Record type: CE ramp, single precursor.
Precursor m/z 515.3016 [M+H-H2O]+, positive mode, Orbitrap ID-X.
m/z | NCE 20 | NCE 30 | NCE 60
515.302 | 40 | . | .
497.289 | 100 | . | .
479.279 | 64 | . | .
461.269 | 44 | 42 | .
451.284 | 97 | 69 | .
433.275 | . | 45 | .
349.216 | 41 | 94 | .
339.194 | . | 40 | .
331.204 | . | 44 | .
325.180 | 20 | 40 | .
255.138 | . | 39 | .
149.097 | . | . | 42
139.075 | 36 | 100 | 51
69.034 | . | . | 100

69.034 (C4H5O+) becomes the base peak at high energy, while 497.289 (C30H41O6+) holds that role at low energy.
formula	C30H44O8
np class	Terpenoids / Triterpenoids / Lanostane, Tirucallane and Euphane triterpenoids
smiles	CC(CC(=O)CC(C)C1CC(=O)C2(C)C3=C(C(=O)C(O)C12C)C1(C)CCC(O)C(C)(C)C1CC3O)C(=O)O
name	Ganoderic Acid G
reported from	Ganoderma lucidum
